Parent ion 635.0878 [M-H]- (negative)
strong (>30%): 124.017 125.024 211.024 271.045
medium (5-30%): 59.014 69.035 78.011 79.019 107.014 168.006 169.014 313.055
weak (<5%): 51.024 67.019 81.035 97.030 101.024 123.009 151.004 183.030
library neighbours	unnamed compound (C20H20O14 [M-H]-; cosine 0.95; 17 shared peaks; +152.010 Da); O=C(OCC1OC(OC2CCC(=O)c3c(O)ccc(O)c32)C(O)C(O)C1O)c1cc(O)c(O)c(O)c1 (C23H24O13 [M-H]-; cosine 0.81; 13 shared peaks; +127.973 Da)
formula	C27H24O18
fragments	271.045 C11H11O8-, 211.024 C9H7O6-, 169.014 C7H5O5-, 125.024 C6H5O3-, 124.017 C6H4O3-
diagnostic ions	169.014 = gallate; 59.014 = acetate or sugar cross-ring ion
np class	Shikimates and Phenylpropanoids; Phenolic acids (C6-C1); Gallotannins
smiles	O=C(OCC1OC(OC(=O)c2cc(O)c(O)c(O)c2)C(O)C(OC(=O)c2cc(O)c(O)c(O)c2)C1O)c1cc(O)c(O)c(O)c1
name	1,3,6-Tris-o-(3,4,5-trihydroxybenzoyl)hexopyranose
instrument	Orbitrap ID-X, MSn scans merged into one pseudo-MS2
collision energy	merged NCE 20/40/45/60
